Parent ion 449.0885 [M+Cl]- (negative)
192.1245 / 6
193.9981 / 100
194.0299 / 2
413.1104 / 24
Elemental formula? C17H18ClF3N6O
Assigned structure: CN1CCN(c2ncc(NC(=O)Nc3ccc(Cl)c(C(F)(F)F)c3)cn2)CC1
MS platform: Orbitrap ID-X, MSn scans merged into one pseudo-MS2
CE: merged NCE 15/20/40/60
